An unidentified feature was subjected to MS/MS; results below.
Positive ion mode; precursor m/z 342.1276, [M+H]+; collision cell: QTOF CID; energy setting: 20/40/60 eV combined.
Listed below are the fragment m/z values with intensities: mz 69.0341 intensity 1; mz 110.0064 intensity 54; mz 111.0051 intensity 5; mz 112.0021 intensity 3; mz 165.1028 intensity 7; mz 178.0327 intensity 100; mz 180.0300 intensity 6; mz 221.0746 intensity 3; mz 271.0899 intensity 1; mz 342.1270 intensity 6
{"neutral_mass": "341.1198", "precursor_ion": "C18H20N3O2S+", "fragments": "221.0746 C11H13N2OS+; 178.0327 C9H8NOS+; 165.1028 C9H13N2O+", "formula": "C18H19N3O2S", "rdbe": "11", "groups": "amide, tertiary amine, benzene ring, thiophene", "smiles": "C(C(=O)Nc1ccccc1)N(C)Cc1nc(-c2ccsc2)oc1C"}
